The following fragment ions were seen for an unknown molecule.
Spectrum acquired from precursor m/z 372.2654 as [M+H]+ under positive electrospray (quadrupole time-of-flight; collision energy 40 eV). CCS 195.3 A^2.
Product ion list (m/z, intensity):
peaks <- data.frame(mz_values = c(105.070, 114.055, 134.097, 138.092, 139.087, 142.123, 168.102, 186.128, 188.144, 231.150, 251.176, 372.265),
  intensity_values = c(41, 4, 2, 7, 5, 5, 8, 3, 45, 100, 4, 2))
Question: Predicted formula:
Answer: C22H33N3O2
Question: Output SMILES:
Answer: O=C(NC1CCN(CCc2ccccc2)CC1)N1CCC2(CCCOC2)C1
